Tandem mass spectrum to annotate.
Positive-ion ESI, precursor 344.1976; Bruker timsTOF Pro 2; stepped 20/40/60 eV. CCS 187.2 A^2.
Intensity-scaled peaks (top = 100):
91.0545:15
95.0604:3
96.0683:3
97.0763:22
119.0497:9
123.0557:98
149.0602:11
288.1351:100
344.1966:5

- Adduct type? [M+H]+
- Monoisotopic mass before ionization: 343.1896
- Ion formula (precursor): C19H26N3O3+
- What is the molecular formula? C19H25N3O3
- Which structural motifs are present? amide; benzene ring; pyrazole
- Identify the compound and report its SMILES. Cc1nn(C(C)(C)C)c(C)c1C(=O)NCCc1ccc2c(c1)OCO2
